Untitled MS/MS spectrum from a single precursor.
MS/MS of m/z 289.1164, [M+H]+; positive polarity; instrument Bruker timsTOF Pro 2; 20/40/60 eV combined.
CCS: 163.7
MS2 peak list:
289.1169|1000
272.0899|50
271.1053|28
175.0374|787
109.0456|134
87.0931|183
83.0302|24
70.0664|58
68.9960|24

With [M+H]+ as the ion type, we get M = 289.1164 - 1.0073 = 288.1091.
Elemental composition C13H15F3N2O2 (+1.9 ppm, RDBE 6), picked from 34 formulas within 10 ppm.
Reading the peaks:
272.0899 C13H13F3NO2+, loss of ammonia (H3N)
175.0374 C8H6F3O+, loss of C5H10N2O
87.0931 C4H11N2+, loss of C9H5F3O2
70.0664 C4H8N+, loss of C9H8F3NO2; pyrrolinium (proline/pyrrolidine immonium)
Possible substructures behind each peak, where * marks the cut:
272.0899 *C1CCN(C(=O)Cc2ccc(OC(F)(F)F)cc2)C1
175.0374 *Cc1ccc(OC(F)(F)F)cc1
87.0931 *N1CCC(N)C1
Note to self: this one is NC1CCN(C(=O)Cc2ccc(OC(F)(F)F)cc2)C1, C13H15F3N2O2.
Record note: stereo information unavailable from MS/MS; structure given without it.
